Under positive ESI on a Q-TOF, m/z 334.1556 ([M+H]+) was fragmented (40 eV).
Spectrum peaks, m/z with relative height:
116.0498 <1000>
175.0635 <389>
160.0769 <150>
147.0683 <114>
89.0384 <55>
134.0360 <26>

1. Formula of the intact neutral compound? C20H19N3O2
2. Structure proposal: CN1CC(C(=O)N(C)Cc2cccc(C#N)c2)c2ccccc2C1=O
